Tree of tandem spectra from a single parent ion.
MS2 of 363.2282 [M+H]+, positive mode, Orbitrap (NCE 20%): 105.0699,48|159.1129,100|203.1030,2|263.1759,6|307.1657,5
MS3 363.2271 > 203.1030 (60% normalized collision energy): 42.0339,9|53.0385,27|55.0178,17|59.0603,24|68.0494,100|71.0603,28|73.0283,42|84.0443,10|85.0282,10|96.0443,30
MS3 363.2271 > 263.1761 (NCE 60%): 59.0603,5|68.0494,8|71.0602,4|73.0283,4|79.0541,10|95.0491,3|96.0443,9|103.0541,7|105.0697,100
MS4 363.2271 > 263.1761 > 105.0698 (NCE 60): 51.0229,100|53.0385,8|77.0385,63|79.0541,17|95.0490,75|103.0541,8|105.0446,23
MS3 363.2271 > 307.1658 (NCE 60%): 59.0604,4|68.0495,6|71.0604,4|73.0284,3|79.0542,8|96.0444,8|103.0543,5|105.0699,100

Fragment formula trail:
C20H31N2O4+ -(C12H16)-> C8H15N2O4+
C20H31N2O4+ -(C5H8O2)-> C15H23N2O2+ -(C7H14N2O2)-> C8H9+
C20H31N2O4+ -(C4H8)-> C16H23N2O4+
Question: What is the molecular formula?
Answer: C20H30N2O4
Question: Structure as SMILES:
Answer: CCOC(=O)C1CN(C(=O)OC(C)(C)C)CC1NC(C)c1ccccc1
